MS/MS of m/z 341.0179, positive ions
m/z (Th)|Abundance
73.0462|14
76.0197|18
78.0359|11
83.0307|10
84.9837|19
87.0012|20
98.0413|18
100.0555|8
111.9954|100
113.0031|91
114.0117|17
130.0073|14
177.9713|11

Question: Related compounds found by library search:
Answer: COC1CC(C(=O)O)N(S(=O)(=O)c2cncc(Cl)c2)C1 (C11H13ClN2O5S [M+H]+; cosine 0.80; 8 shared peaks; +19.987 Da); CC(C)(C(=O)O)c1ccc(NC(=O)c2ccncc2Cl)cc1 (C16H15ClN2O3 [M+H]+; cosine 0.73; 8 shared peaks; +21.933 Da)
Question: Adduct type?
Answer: [M+H]+
Question: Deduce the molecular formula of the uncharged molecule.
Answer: C11H11ClF2N2O4S
Question: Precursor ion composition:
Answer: C11H12ClF2N2O4S+
Question: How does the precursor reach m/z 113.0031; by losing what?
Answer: C6H10ClFN2O2S
Question: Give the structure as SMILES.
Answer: O=C(O)C1CN(S(=O)(=O)c2cncc(Cl)c2)CCC1(F)F
Question: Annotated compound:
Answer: 1-[(5-chloropyridin-3-yl)sulfonyl]-4,4-difluoropiperidine-3-carboxylic acid
Question: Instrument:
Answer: Bruker timsTOF Pro 2
Question: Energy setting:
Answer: 60 eV
Question: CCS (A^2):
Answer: 166.5
